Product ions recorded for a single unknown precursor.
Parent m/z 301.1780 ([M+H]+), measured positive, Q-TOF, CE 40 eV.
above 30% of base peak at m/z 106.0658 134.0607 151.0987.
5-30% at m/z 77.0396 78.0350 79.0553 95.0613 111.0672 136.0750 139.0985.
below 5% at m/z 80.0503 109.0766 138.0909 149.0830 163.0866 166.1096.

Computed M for [M+H]+: 301.1780 - 1.0073 = 300.1707
Formula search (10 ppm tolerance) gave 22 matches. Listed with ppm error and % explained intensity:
C12H21FN6O2 -0.9 ppm, 100%
C13H25N4O2P -2.6 ppm, 100%
C15H20N6O +2.9 ppm, 100%
Tied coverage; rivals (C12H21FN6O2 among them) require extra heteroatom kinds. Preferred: C15H20N6O, +2.9 ppm, RDBE 9.
Product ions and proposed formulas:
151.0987 C7H11N4+, loss of C8H10N2O
134.0607 C8H8NO+, loss of C7H13N5
111.0672 C4H7N4+, loss of C11H14N2O
106.0658 C7H8N+, loss of C8H13N5O
78.0350 C5H4N+, loss of C10H17N5O
Assign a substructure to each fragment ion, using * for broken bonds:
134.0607 *C(=O)c1cncc(CC)c1
111.0672 *C(*)c1nc(N)n(C)n1
106.0658 *c1cncc(CC)c1
78.0350 *c1cncc(*)c1
Result: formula C15H20N6O, SMILES CCc1cncc(C(=O)N2CCCC2c2nc(N)n(C)n2)c1
Stereochemistry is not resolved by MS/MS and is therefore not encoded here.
